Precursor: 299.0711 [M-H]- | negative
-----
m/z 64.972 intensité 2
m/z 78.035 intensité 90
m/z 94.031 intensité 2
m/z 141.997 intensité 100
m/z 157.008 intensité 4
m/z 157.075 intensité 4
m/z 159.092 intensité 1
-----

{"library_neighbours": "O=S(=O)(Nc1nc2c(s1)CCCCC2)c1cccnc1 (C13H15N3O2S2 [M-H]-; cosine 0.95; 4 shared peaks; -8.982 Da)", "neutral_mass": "300.0780", "formula": "C12H16N2O5S", "fragments": "157.008 C5H5N2O2S-, 141.997 C5H4NO2S-, 78.035 C5H4N-", "rdbe": "6", "smiles": "COCC1(C(=O)O)CCCN1S(=O)(=O)c1cccnc1", "instrument": "Bruker timsTOF Pro 2", "collision_energy": "40 eV", "ccs": "161.0"}
